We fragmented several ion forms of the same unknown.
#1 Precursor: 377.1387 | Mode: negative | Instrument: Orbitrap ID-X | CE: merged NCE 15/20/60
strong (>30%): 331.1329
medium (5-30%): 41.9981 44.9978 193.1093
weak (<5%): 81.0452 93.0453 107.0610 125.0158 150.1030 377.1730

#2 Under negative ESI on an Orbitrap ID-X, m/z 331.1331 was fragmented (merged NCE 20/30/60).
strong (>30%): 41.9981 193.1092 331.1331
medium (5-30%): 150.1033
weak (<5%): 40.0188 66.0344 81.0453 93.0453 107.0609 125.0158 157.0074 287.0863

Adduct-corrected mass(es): 332.1405 from 377.1387 as [M+HCOO]-; 332.1404 from 331.1331 as [M-H]-.
{"formula": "C17H21ClN4O", "fragments": "from the [M-H]- precursor, 193.1092 C9H13N4O-; 150.1033 C8H12N3-; 41.9981 CNO-", "smiles": "CN1CCCC1c1cc(C(=O)NCCc2ccc(Cl)cc2)n[nH]1"}
